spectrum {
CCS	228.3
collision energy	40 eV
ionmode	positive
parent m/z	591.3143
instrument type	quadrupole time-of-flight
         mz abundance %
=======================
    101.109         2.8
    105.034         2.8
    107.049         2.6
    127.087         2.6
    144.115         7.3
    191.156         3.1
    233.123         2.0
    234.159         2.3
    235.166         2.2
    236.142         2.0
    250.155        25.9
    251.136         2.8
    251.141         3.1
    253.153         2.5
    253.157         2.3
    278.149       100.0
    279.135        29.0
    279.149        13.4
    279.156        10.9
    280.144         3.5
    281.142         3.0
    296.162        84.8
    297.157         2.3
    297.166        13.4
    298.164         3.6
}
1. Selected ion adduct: [2M+H]+
2. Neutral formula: C14H21N3O4
3. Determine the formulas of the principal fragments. 296.162 C14H22N3O4+; 278.149 C14H20N3O3+; 250.155 C13H20N3O2+; 191.156 C12H19N2+; 144.115 C6H14N3O+
4. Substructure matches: carboxylic acid, amide, urea
5. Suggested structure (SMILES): NC(=O)N1CCCN(C(=O)C2(C(=O)O)CC=CCC2)CC1
